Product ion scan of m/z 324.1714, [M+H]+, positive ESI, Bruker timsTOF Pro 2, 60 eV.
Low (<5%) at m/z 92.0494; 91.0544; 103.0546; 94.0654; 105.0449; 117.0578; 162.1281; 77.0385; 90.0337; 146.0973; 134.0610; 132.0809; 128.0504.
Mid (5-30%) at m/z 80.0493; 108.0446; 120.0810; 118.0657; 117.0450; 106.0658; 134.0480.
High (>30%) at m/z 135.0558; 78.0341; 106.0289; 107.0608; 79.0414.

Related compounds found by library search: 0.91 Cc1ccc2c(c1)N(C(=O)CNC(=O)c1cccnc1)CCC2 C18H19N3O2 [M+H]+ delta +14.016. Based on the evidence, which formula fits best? C19H21N3O2. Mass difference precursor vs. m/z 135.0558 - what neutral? C12H15NO. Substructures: amide; benzene ring; pyridine. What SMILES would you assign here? CC1CCCN(C(=O)CNC(=O)c2cccnc2)c2ccccc21. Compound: N-[2-(5-methyl-2,3,4,5-tetrahydro-1H-1-benzazepin-1-yl)-2-oxoethyl]pyridine-3-carboxamide.
